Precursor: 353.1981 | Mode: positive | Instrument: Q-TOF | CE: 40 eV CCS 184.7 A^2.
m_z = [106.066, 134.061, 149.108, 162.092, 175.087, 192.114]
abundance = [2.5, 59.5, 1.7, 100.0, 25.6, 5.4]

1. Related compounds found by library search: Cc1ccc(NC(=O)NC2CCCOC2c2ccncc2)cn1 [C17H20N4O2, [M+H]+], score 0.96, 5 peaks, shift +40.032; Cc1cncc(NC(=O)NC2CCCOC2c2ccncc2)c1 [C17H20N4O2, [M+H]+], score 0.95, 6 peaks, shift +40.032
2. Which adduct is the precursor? [M+H]+
3. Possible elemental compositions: C20H24N4O2 (+2.5 ppm), C16H29FO7 (+3.1 ppm), C16H32O6S (-3.2 ppm), C19H28O6 (+6.3 ppm), C15H22F2N8 (-7.7 ppm); 38 CHNOPSFCl formulas within 10 ppm
4. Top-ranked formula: C20H24N4O2
5. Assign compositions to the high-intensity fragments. 192.114 C10H14N3O+; 175.087 C10H11N2O+; 162.092 C10H12NO+; 134.061 C8H8NO+
6. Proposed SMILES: O=C(Nc1cnc2c(c1)CCCC2)NC1CCCOC1c1ccncc1
7. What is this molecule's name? 3-[(2R,3S)-2-(pyridin-4-yl)oxan-3-yl]-1-(5,6,7,8-tetrahydroquinolin-3-yl)urea
